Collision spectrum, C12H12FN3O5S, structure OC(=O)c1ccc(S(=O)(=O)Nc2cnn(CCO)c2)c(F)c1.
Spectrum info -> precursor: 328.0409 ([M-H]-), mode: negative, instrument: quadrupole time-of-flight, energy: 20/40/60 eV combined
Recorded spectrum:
75.024 ... 0.05 C6H3-; 95.031 ... 0.38 C6H4F-; 102.035 ... 0.03; 158.992 ... 0.27 C6H4FO2S-; 165.997 ... 0.03 C7H4NO2S-; 219.011 ... 0.35; 239.017 ... 0.04; 264.046 ... 0.35; 284.052 ... 1.00 C11H11FN3O3S-; 328.042 ... 0.31 C12H11FN3O5S-
Collision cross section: 160.2
